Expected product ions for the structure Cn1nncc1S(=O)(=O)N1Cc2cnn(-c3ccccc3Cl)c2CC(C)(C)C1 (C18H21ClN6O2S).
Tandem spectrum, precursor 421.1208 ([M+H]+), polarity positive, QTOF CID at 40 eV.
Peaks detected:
big peaks (over 30%) at m/z 276.127 [C15H19ClN3+].
mid-size peaks (5 to 30%) at m/z 205.054.
small peaks (up to 5%) at m/z 170.085 [C11H10N2+], 206.061, 233.085 [C13H14ClN2+], 259.101.
CCS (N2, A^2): 195.5
